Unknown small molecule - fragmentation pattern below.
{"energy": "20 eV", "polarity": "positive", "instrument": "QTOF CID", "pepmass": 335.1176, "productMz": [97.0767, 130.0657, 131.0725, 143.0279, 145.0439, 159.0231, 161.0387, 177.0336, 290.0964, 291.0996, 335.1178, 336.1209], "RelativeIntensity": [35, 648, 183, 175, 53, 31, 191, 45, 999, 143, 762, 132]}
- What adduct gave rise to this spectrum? [M+H]+
- Which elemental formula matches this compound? C15H18N4O3S
- Any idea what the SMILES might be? Cc1nc(S(=O)(=O)N2Cc3ccccc3CC2C(N)=O)cn1C
- So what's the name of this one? (3S)-2-[(1,2-dimethyl-1H-imidazol-4-yl)sulfonyl]-1,2,3,4-tetrahydroisoquinoline-3-carboxamide
